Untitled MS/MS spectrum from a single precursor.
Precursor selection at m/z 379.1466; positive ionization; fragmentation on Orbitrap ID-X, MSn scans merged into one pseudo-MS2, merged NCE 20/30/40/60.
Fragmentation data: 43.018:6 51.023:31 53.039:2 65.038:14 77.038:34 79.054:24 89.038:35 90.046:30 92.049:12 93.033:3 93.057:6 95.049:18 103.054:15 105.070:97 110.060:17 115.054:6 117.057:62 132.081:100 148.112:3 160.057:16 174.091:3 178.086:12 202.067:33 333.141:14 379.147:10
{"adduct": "[M+H]+", "formula": "C19H20F2N2O4", "smiles": "O=C(CC(NCCc1ccccc1)C(=O)O)Nc1ccc(OC(F)F)cc1"}
